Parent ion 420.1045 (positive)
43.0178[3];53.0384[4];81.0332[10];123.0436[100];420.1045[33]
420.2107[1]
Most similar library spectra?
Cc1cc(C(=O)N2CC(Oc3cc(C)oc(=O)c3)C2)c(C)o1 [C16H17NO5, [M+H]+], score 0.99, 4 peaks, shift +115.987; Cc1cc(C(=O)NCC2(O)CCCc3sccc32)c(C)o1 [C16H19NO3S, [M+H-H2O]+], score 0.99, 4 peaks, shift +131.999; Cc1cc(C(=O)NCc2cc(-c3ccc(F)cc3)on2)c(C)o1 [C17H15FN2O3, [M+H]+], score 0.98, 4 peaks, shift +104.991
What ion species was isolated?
[M+H]+
Formulas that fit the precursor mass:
C19H21N3O4S2 (-0.3 ppm), C13H21Cl2F6N3O (+1.5 ppm), C15H22Cl2F3N3O3 (-4.3 ppm); 111 CHNOPSFCl formulas within 5 ppm
Determine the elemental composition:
C19H21N3O4S2
Structure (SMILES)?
Cc1cc(C(=O)N2CCN(c3nc4c(S(C)(=O)=O)cccc4s3)CC2)c(C)o1
MS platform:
Orbitrap ID-X
Energy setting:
NCE 20/30/60 merged
